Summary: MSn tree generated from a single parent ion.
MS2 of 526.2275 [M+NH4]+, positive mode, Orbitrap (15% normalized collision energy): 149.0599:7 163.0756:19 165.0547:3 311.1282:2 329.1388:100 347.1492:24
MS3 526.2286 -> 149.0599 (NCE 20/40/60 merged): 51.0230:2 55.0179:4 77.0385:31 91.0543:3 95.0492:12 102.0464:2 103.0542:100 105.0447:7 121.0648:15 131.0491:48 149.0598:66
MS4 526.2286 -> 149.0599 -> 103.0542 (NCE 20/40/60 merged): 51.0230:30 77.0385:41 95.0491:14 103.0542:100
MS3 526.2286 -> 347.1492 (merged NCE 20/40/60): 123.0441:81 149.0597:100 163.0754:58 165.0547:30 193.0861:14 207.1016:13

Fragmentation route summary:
C25H36NO11+ -(C16H27NO9)-> C9H9O2+ -(CH2O2)-> C8H7+
C25H36NO11+ -(C6H13NO5)-> C19H23O6+
- Assigned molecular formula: C25H32O11
- Name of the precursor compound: Hirsutanonol5-O-glucoside
- Can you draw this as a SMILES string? O=C(CCc1ccc(O)c(O)c1)CC(CCc1ccc(O)c(O)c1)OC1OC(CO)C(O)C(O)C1O
